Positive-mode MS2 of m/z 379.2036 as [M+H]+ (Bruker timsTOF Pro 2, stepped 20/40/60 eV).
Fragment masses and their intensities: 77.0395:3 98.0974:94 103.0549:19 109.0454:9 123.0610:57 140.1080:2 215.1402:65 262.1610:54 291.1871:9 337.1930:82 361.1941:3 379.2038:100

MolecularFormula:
C20H27FN2O4
Inferred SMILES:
C1(N(CC(=O)O)C(C)=O)CCCN(C(=O)CC(C)c2ccccc2F)CC1
Give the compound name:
2-(N-{1-[3-(2-fluorophenyl)butanoyl]azepan-4-yl}acetamido)acetic acid
